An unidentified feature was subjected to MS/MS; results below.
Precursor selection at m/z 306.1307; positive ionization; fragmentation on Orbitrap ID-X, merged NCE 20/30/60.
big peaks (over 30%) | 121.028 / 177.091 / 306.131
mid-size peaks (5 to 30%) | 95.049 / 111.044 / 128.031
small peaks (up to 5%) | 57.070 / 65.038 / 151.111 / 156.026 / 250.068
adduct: [M+H]+
formula: C17H17F2NO2
groups: amide; benzene ring; aryl fluoride
smiles: CCCCOc1ccc(C(=O)Nc2ccc(F)cc2F)cc1
